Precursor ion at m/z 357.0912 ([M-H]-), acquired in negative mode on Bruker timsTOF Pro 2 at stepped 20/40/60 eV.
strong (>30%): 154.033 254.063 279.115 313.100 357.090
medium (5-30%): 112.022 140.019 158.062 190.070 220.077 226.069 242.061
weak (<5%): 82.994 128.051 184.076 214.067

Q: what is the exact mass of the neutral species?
358.0987
What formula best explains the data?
C18H18N2O4S
Can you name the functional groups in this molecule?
carboxylic acid, amide, benzene ring, thiophene
Propose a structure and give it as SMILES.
c1cc(C(=O)N2Cc3ccccc3CC2C(=O)O)sc1CNC(C)=O
Name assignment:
2-[5-(acetamidomethyl)thiophene-2-carbonyl]-1,2,3,4-tetrahydroisoquinoline-3-carboxylic acid
